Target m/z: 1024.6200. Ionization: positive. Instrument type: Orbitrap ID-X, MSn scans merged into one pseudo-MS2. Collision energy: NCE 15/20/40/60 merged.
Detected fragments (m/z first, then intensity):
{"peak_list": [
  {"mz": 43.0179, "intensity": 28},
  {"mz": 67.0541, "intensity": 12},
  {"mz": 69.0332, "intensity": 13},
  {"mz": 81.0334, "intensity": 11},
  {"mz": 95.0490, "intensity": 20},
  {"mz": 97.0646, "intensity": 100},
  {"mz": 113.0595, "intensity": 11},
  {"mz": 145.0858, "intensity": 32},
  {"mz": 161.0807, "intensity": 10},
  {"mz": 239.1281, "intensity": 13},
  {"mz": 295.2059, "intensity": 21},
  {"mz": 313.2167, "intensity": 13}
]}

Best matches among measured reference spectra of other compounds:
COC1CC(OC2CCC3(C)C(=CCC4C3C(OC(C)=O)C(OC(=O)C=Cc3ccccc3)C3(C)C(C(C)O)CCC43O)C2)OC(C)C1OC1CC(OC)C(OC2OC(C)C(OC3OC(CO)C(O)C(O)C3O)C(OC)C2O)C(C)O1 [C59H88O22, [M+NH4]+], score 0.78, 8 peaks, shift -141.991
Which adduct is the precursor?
[M+NH4]+
Neutral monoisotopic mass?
1006.5865
Give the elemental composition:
C54H86O17
Identify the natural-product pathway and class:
Terpenoids / Steroids
Present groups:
ester, ketone, alcohol, methoxy, steroid-type tetracycle
Structure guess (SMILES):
CC=C(C)C(=O)OC1CC2C(CC=C3CC(OC4CC(OC)C(OC5CC(OC)C(OC6CC(OC)C(OC7CC(OC)C(O)C(C)O7)C(C)O6)C(C)O5)C(C)O4)CCC32C)C2(O)CCC(C(C)=O)C12C
What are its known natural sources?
Hoodia gordonii
